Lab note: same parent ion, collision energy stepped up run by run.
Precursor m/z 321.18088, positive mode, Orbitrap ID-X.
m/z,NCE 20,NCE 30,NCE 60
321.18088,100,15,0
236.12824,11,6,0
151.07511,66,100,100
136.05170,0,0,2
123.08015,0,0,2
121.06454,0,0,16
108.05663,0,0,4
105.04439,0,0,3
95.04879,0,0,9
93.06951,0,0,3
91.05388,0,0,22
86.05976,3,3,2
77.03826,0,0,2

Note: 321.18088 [C17H25N2O4+] is the top peak at low CE, replaced by 151.07511 [C9H11O2+] once the energy is high.
What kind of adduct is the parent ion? [M+H]+
Which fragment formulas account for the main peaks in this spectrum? 236.12824 C13H18NO3+; 151.07511 C9H11O2+; 121.06454 C8H9O+; 91.05388 C7H7+
Elemental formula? C17H24N2O4
Give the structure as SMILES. COc1cc(CN2CCOC(C(=O)NC3CC3)C2)cc(OC)c1
